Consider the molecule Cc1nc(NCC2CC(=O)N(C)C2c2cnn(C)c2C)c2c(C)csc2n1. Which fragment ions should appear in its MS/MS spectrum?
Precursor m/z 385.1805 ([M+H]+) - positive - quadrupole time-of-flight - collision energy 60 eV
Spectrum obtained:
109.0769	9
110.0607	12
124.0222	19
135.0923	25
147.0922	16
151.0332	23
163.0329	100
165.0487	7
175.0870	7
192.0595	81
